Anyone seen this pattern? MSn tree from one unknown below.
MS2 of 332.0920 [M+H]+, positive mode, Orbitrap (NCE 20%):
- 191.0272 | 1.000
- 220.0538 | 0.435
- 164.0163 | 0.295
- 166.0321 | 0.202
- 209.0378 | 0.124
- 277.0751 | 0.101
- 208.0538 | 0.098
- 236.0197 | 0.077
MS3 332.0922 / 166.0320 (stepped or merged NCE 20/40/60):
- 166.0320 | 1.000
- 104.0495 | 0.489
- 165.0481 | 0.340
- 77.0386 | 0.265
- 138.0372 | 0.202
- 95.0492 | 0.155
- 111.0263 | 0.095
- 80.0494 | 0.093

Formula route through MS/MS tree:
C13H14N7O2S+, minus C5H6N6O gives C8H8NOS+
Molecular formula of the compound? C13H13N7O2S
SMILES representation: Cc1noc(CNC(=O)c2c(-n3cnnn3)sc3c2CCC3)n1
